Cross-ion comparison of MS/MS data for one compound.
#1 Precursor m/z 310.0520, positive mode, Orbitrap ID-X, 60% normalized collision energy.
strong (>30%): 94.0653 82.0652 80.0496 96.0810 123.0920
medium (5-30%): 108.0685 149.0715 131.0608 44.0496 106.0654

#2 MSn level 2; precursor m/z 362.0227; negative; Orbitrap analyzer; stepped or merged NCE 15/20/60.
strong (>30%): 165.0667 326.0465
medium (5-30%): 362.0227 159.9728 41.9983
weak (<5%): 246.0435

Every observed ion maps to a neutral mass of 327.0553 from 310.0520 as [M+H-H2O]+, 327.0533 from 362.0227 as [M+Cl]-.
{"formula": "C14H15Cl2N3O2", "fragments": "from the [M+H-H2O]+ precursor, 123.0920 C7H11N2+; 96.0810 C6H10N+; 94.0653 C6H8N+; 82.0652 C5H8N+; 80.0496 C5H6N+", "smiles": "Cn1cccc1C(O)CNC(=O)Nc1ccc(Cl)c(Cl)c1"}
